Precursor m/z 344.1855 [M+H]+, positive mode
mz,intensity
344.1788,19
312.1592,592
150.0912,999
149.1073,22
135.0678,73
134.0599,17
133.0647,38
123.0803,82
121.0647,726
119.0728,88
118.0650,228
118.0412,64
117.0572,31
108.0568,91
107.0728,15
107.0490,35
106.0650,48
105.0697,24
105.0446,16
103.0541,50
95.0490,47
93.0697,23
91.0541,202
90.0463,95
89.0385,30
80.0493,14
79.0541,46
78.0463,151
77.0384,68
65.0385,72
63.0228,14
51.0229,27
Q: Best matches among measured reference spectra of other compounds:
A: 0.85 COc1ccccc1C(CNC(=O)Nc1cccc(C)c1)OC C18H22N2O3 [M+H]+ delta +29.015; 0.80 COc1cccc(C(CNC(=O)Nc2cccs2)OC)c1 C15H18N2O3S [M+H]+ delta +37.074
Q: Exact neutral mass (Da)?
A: 343.1784
Q: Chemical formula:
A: C20H25NO4
Q: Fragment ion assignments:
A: 312.1592 C19H22NO3+; 150.0912 C9H12NO+; 121.0647 C8H9O+; 118.0650 C8H8N+; 108.0568 C7H8O+; 91.0541 C7H7+; 90.0463 C7H6+; 78.0463 C6H6+
Q: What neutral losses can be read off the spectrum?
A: CH4O (methanol) to 312.1592
Q: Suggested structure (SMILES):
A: COc1ccc(CCC(=O)NCC(OC)c2cccc(OC)c2)cc1
Q: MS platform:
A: Orbitrap ID-X, MSn scans merged into one pseudo-MS2
Q: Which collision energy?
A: merged NCE 15/20/40/60
